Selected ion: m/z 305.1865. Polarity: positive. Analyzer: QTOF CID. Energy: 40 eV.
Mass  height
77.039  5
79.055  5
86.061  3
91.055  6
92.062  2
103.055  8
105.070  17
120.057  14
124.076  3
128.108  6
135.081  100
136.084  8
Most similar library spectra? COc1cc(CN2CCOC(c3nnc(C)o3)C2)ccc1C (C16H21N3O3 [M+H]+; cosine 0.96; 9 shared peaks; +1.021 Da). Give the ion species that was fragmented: [M+H]+. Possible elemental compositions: C10H24N8OS (-0.5 ppm), C17H24N2O3 (+1.7 ppm), C14H25FN2O4 (-2.0 ppm); 15 CHNOPSFCl formulas within 10 ppm. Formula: C17H24N2O3. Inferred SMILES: C1CN(C(=O)NCc2ccc(C)c(OC)c2)C(C2CC2)CO1. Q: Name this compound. 3-cyclopropyl-N-[(3-methoxy-4-methylphenyl)methyl]morpholine-4-carboxamide.
